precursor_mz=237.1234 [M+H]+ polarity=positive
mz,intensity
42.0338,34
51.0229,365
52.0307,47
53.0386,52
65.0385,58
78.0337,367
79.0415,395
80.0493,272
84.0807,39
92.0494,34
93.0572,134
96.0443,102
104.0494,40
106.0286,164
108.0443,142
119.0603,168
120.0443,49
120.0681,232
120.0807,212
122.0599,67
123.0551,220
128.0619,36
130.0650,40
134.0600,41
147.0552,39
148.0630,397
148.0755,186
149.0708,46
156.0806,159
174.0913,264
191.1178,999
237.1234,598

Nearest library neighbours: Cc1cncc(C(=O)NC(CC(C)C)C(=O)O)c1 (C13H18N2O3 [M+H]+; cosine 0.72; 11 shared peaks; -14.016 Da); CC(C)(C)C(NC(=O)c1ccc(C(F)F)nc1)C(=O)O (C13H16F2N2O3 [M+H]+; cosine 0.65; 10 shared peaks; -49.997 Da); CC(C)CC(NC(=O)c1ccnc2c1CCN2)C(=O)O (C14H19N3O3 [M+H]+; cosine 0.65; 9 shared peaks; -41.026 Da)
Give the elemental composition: C12H16N2O3
Main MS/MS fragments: 191.1178 C11H15N2O+; 174.0913 C11H12NO+; 148.0630 C8H8N2O+; 120.0681 C7H8N2+; 80.0493 C5H6N+; 79.0415 C5H5N+; 78.0337 C5H4N+; 51.0229 C4H3+
What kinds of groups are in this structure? carboxylic acid; amide; pyridine
Structure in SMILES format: CC(C)C(C)(NC(=O)c1cccnc1)C(=O)O
Instrument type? Orbitrap ID-X, MSn scans merged into one pseudo-MS2
Which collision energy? NCE 20/30/40/60 merged
